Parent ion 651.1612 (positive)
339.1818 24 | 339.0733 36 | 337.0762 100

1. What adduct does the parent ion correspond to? [2M+Na]+
2. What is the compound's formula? C14H19ClN2O2S
3. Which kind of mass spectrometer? Bruker timsTOF Pro 2
4. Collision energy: 20 eV
5. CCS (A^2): 245.1
